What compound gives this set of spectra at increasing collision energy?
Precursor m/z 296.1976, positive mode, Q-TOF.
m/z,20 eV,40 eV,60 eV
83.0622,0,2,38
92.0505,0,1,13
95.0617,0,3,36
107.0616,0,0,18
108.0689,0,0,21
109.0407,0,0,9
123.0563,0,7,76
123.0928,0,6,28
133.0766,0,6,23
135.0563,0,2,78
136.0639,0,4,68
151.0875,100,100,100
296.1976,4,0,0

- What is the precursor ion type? [M+H]+
- Which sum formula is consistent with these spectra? C15H25N3O3
- Structure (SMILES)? Cc1n[nH]c(C(C)C)c1C(=O)NCC(O)C1CCOCC1
